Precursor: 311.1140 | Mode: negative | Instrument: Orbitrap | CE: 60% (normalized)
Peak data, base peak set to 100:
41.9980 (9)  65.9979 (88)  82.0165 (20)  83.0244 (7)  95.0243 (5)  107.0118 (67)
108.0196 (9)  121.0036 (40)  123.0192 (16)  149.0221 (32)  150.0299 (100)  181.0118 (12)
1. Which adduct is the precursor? [M-H]-
2. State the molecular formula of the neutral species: C16H16N4O3
3. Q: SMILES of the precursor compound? c1(=O)c2c(C)noc2ncn1CC(=O)Nc1c(C)cccc1C
4. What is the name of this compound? N-(2,6-DIMETHYLPHENYL)-2-{3-METHYL-4-OXO-4H,5H-[1,2]OXAZOLO[5,4-D]PYRIMIDIN-5-YL}ACETAMIDE
